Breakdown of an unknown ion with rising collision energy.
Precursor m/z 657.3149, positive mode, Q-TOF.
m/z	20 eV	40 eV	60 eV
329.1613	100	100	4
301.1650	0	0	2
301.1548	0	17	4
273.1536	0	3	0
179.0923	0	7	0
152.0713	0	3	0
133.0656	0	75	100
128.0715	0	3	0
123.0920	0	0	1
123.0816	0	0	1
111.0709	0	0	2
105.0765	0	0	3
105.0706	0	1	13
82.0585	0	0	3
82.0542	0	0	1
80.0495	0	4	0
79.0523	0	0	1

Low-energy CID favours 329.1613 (C17H21N4O3+), whereas high-energy CID favours 133.0656 (C9H9O+).
Which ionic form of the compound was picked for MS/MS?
[2M+H]+
Formula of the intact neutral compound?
C17H20N4O3
Give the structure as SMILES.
Cc1cc(C)cc(C(=O)NC2CC(C(=O)O)CC2n2ccnn2)c1
Which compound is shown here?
(3R,4S)-3-(3,5-dimethylbenzamido)-4-(1H-1,2,3-triazol-1-yl)cyclopentane-1-carboxylic acid
